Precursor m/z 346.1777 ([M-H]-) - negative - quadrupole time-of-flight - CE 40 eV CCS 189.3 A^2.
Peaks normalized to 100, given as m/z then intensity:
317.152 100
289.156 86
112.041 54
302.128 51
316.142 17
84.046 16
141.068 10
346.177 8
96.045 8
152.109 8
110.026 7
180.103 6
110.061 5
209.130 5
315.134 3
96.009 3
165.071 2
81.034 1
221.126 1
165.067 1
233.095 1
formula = C18H25N3O4
smiles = Cc1cocc1C(=O)N1CC(NC(=O)C2(C)CNC(=O)C2)C(C)(C)C1
